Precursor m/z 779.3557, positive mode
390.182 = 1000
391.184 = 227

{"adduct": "[2M+H]+", "formula": "C23H23N3O3", "fragments": "390.182 C23H24N3O3+", "instrument": "Bruker timsTOF Pro 2", "collision_energy": "20 eV", "ccs": "279.5"}
